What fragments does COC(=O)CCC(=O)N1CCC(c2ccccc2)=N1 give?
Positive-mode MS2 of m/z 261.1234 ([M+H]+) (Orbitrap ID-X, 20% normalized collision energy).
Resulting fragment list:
229.099;100.0 "C13H13N2O2+"
130.066;91.1 "C9H8N+"
115.039;15.8 "C5H7O3+"
147.092;15.1 "C9H11N2+"
261.125;3.8 "C14H17N2O3+"
